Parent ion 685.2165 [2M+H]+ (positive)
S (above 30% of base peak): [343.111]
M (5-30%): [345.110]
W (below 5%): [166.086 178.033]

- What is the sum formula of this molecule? C18H18N2O3S
- Proposed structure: Cc1oc(-c2ccsc2)nc1COc1ccc(C(=O)N(C)C)cc1
- Identity: N,N-dimethyl-4-{[5-methyl-2-(thiophen-3-yl)-1,3-oxazol-4-yl]methoxy}benzamide
- Instrument: Bruker timsTOF Pro 2
- Collision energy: 20 eV
- Collision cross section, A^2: 247.9
